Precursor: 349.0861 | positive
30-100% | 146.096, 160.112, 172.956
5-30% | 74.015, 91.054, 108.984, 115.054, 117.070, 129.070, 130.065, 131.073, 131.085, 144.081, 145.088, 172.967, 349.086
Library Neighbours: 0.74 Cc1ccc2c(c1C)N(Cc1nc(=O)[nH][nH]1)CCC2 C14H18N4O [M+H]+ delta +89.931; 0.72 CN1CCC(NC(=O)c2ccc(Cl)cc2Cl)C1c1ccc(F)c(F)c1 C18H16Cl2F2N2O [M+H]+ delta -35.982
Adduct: [M+H]+
Formula: C18H18Cl2N2O
Fragments: 172.956 C7H3Cl2O+; 160.112 C11H14N+; 146.096 C10H12N+; 145.088 C10H11N+; 117.070 C9H9+
Name: BPR1M97
Smiles: CN1CCc2ccccc2C1CNC(=O)c1ccc(Cl)c(Cl)c1
Instrument: Orbitrap ID-X, MSn scans merged into one pseudo-MS2
Collision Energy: NCE 20/40/45/60 merged
